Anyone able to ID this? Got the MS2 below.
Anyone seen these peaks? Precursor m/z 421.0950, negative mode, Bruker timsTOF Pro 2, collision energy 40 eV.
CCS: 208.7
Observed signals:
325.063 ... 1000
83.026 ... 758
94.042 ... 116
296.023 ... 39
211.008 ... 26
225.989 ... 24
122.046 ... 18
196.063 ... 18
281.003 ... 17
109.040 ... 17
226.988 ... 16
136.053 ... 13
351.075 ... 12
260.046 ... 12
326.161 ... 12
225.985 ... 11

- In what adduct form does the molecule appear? [M-H]-
- Which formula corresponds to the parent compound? C18H20Cl2N6O2
- Any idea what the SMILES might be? CCC(CC)(NC(=O)c1cn(Cc2noc(C)n2)nn1)c1ccc(Cl)c(Cl)c1
